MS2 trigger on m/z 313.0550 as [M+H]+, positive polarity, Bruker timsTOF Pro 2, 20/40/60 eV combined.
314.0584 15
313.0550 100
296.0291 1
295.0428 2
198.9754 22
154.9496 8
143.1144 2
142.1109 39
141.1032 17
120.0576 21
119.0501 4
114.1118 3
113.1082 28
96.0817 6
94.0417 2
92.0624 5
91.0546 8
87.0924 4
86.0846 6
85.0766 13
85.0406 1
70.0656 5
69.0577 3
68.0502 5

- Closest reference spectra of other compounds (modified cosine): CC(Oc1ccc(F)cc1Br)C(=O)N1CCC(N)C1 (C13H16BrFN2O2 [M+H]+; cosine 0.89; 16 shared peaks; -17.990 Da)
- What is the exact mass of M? 312.0473
- Formula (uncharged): C13H17BrN2O2
- Double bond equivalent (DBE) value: 6
- Functional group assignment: amide; primary amine; benzene ring; pyrrolidine; aryl bromide
- What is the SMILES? CC(Oc1ccccc1Br)C(=O)N1CCC(N)C1
- Can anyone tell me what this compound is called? 1-[(3R)-3-aminopyrrolidin-1-yl]-2-(2-bromophenoxy)propan-1-one
